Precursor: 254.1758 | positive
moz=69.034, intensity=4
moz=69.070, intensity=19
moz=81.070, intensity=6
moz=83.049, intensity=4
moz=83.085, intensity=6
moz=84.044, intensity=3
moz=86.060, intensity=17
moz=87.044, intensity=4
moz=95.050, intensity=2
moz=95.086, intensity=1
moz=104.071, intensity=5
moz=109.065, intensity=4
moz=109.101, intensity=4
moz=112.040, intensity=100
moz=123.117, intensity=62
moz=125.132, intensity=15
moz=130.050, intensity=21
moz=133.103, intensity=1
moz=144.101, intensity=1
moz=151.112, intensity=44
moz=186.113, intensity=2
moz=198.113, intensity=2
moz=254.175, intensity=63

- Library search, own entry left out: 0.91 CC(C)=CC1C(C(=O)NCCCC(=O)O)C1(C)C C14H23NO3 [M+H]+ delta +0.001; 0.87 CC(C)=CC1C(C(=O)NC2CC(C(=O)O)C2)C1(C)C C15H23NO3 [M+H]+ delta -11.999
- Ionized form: [M+H-H2O]+
- Candidate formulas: C14H25NO4 (+2.7 ppm), C12H22FN5O (-6.5 ppm), C14H26ClN3 (-9.0 ppm); 6 CHNOPSFCl formulas within 10 ppm
- State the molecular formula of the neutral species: C14H25NO4
- Fragment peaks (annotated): 130.050 C5H8NO3+; 112.040 C5H6NO2+; 109.065 C7H9O+; 104.071 C4H10NO2+; 86.060 C4H8NO+; 83.085 C6H11+; 81.070 C6H9+; 69.070 C5H9+
- Top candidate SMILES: CCC(C)C(NC(=O)COC1CCCCC1)C(=O)O
- Which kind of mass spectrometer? Bruker timsTOF Pro 2
- Which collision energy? 20 eV
- Collision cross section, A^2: 158.7
